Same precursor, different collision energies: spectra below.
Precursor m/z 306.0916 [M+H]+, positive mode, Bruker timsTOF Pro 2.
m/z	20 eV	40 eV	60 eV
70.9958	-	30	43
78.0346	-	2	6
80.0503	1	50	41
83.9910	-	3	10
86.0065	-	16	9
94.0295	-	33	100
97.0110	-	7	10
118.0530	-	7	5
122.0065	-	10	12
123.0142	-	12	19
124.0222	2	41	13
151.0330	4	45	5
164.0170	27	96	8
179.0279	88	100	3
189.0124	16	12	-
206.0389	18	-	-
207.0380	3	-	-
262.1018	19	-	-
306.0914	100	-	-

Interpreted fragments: 262.1018 C13H16N3OS+, 206.0389 C9H8N3OS+, 164.0170 C8H6NOS+, 124.0222 C6H6NS+, 123.0142 C6H5NS+, 122.0065 C6H4NS+, 86.0065 C3H4NS+, 83.9910 C3H2NS+
Neutral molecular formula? C14H15N3O3S
Propose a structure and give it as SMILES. CC(C)(C)c1nn(Cc2csc(-c3ccoc3)n2)c(=O)o1
What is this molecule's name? 5-tert-butyl-3-{[2-(furan-3-yl)-1,3-thiazol-4-yl]methyl}-2,3-dihydro-1,3,4-oxadiazol-2-one
